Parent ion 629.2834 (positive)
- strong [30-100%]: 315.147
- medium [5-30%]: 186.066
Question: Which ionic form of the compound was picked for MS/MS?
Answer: [2M+H]+
Question: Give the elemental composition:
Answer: C16H18N4O3
Question: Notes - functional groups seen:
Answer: carboxylic acid, amide, benzene ring
Question: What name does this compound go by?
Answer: 1-[2-methyl-4-(1H-1,2,4-triazol-1-yl)benzamido]cyclopentane-1-carboxylic acid
Question: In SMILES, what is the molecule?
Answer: c1ncnn1-c1ccc(C(=O)NC2(C(=O)O)CCCC2)c(C)c1
Question: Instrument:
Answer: Bruker timsTOF Pro 2
Question: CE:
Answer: 40 eV
Question: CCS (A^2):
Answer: 240.7
